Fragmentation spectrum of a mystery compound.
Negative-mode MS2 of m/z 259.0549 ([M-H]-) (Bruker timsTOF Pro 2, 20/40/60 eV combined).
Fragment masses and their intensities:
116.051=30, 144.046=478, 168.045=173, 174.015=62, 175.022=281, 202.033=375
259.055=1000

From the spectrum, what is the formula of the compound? C13H12N2O2S
Compound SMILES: CNC(=O)c1cnc(C=Cc2cccc(O)c2)s1
